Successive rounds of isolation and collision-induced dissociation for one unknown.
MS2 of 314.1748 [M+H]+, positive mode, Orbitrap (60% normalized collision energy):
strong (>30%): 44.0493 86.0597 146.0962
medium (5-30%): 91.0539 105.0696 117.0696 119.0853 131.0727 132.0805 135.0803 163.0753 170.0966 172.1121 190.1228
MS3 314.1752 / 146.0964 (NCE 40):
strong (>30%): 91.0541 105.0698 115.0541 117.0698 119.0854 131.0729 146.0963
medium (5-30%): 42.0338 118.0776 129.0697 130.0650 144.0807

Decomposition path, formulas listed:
C19H24NO3+, minus C9H12O3 gives C10H12N+
Elemental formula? C19H23NO3
Structure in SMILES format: COc1cccc(OCC(O)CN2CCc3ccccc3C2)c1
